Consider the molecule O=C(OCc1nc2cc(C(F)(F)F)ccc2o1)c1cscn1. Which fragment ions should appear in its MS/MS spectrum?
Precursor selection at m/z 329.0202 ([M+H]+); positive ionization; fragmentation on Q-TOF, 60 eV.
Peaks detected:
peaks = [(200.033,347),(173.021,23),(172.038,1000),(170.022,472),(160.014,58),(152.031,933),(145.027,343),(132.019,134),(125.020,75),(122.041,137),(114.028,44),(111.986,151),(103.042,83),(102.034,41),(95.029,34),(83.990,43),(68.995,88)]
CCS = 165.7
